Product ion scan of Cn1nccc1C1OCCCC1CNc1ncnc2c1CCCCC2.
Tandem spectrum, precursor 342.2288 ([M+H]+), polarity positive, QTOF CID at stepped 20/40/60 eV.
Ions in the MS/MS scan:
176.1186 100 C10H14N3+
342.2293 90 C19H28N5O+
167.1183 33 C9H15N2O+
160.0872 7 C9H10N3+
161.0953 5
149.1058 5 C9H13N2+
148.0867 4 C8H10N3+
95.0606 4 C5H7N2+
132.0811 4 C9H10N+
91.0545 3
84.0806 3 C5H10N+
134.0742 3
179.1181 3 C10H15N2O+
147.0817 3
164.1183 2 C9H14N3+
